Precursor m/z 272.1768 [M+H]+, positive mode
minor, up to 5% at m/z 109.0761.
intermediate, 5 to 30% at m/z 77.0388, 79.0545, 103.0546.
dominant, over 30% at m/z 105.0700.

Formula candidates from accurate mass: C16H21N3O (+3.9 ppm), C13H25N3OS (-8.5 ppm), C11H21F4N3 (+8.7 ppm); 9 CHNOPSFCl formulas within 10 ppm. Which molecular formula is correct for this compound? C16H21N3O. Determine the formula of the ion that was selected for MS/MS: C16H22N3O+. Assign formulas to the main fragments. 105.0700 C8H9+, 103.0546 C8H7+, 79.0545 C6H7+, 77.0388 C6H5+. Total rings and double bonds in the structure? 8. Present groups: amide, benzene ring, pyrazole. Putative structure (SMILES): Cc1ccc(Cn2nc(C)c(CCC(N)=O)c2C)cc1. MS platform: Bruker timsTOF Pro 2. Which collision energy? 40 eV. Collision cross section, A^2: 166.4.
